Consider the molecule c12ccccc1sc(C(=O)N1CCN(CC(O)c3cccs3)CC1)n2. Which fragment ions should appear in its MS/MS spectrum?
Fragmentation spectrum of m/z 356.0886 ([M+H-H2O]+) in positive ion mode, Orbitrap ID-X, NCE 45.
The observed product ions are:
231.059 : 100 "C12H11N2OS+", 205.043 : 84 "C10H9N2OS+", 178.032 : 75 "C9H8NOS+", 112.112 : 41,
136.022 : 17 "C7H6NS+", 97.076 : 17 "C5H9N2+", 161.017 : 14 "C8H5N2S+", 221.075 : 13 "C11H13N2OS+",
201.048 : 12 "C11H9N2S+", 135.026 : 11 "C8H7S+", 162.037 : 9 "C9H8NS+", 179.064 : 9 "C9H11N2S+"
